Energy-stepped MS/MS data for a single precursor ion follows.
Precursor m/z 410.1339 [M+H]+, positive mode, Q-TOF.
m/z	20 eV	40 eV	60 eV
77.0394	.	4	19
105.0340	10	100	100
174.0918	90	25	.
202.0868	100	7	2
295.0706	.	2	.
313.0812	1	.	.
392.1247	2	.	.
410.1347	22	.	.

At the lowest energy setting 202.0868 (C12H12NO2+) is the base peak; at the highest, 105.0340 (C7H5O+) is.
Annotated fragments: 202.0868 C12H12NO2+; 174.0918 C11H12NO+; 105.0340 C7H5O+. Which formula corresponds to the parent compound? C22H20FN3O2S. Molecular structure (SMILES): O=C(Nc1ncc(Cc2ccc(F)cc2)s1)C1CCCN1C(=O)c1ccccc1.
